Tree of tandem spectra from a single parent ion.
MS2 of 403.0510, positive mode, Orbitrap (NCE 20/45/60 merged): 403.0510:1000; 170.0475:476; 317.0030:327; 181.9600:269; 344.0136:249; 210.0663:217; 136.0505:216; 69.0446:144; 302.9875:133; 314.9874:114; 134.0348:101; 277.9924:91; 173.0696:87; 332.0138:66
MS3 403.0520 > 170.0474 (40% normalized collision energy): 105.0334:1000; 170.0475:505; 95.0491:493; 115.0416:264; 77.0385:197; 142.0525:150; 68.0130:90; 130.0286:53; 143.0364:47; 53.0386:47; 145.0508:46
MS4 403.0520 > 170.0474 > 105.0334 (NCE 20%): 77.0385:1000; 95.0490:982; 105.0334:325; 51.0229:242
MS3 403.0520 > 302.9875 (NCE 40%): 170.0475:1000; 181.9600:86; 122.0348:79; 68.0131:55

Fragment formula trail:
C16H16BrN6O2+ -(C6H10BrN4O)-> C10H6N2O+
Q: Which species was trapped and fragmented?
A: [M+H]+
Q: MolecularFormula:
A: C16H15BrN6O2
Q: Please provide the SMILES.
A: CNC(=O)Cn1cc(Nc2cc(Oc3ccccc3Br)ncn2)cn1
